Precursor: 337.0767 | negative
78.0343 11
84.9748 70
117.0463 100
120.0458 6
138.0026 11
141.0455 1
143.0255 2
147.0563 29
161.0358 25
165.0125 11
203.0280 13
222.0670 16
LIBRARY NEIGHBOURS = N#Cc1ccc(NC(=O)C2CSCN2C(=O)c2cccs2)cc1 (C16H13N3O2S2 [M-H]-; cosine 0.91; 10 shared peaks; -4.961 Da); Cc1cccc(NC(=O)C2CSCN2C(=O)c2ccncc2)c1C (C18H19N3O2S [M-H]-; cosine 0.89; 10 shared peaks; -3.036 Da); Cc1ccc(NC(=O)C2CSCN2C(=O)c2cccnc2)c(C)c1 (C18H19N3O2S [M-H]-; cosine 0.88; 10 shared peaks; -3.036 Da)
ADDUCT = [M-H]-
CANDIDATE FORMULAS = C17H14N4O2S (+0.7 ppm), C9H10F4N8O2 (-6.8 ppm), C16H19Cl2F3 (+7.1 ppm), C11H18F4O5S (+8.5 ppm), C8H17F3N4O5S (-9.5 ppm); 102 CHNOPSFCl formulas within 10 ppm
FORMULA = C17H14N4O2S
PRECURSOR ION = C17H13N4O2S-
SMILES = N#Cc1ccc(NC(=O)C2CSCN2C(=O)c2ccncc2)cc1
INSTRUMENT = Bruker timsTOF Pro 2
COLLISION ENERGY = 40 eV
CCS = 179.4
